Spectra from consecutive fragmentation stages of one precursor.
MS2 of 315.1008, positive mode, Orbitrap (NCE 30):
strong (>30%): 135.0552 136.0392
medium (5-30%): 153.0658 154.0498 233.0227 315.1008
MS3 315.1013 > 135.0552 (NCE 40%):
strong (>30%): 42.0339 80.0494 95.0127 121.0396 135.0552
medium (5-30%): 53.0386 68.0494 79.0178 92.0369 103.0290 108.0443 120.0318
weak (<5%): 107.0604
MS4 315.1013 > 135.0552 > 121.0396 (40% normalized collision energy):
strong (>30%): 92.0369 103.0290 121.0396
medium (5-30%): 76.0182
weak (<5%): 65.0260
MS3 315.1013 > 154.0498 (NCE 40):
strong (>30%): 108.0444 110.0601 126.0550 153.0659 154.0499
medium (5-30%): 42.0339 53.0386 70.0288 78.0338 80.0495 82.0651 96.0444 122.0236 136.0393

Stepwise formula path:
C13H19N2O5S+ -(C6H12O4S)-> C7H7N2O+ -(CH2)-> C6H5N2O+
Adduct: [M+H]+
Formula: C13H18N2O5S
Smiles: Cn1cc(C(=O)NS(=O)(=O)CC2CCCCO2)ccc1=O
Name: 1-methyl-N-[(oxan-2-yl)methanesulfonyl]-6-oxo-1,6-dihydropyridine-3-carboxamide
